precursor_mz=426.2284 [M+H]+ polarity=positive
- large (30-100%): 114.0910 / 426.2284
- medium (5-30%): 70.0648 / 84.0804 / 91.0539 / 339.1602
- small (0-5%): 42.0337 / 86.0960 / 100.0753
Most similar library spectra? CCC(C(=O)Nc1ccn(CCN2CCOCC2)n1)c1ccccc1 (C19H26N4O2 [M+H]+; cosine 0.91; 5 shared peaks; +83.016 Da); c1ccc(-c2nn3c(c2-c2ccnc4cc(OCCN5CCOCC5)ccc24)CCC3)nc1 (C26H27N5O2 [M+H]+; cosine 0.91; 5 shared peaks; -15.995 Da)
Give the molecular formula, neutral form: C26H27N5O
Determine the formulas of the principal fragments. 339.1602 C22H19N4+, 114.0910 C6H12NO+, 100.0753 C5H10NO+, 91.0539 C7H7+, 84.0804 C5H10N+, 70.0648 C4H8N+
Structure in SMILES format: n12c(NCCN3CCOCC3)c(Cc3ccccc3)c(C)c(C#N)c1nc1ccccc12
MS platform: Orbitrap ID-X
Collision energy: NCE 20/30/60 merged
